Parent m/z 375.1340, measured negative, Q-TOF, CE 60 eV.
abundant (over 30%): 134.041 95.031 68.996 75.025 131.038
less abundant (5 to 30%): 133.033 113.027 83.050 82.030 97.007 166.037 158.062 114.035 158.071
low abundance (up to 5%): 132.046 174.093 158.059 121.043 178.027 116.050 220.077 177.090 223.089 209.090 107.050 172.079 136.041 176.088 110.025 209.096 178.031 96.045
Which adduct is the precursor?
[M-H]-
Composition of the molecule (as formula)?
C17H20F4N2O3
What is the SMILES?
O=C(C(NC(=O)c1ccccc1F)C(C)C)N1CCC(O)(C(F)(F)F)C1
